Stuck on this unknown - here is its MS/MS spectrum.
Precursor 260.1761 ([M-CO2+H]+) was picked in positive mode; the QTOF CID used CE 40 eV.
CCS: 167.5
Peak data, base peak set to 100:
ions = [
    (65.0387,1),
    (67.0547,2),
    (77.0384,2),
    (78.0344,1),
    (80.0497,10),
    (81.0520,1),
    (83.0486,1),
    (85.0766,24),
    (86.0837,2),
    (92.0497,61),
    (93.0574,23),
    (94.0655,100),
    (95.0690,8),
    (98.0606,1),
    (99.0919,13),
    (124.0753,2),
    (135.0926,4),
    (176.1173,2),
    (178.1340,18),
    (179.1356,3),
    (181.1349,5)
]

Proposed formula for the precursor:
C15H22N3O+
Q: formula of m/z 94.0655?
C6H8N+
Which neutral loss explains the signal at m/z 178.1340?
C5H6O
Formula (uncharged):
C16H21N3O3
Proposed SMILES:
CC1CN(C(C)C(=O)N2CC(=O)Nc3ccccc32)CCO1
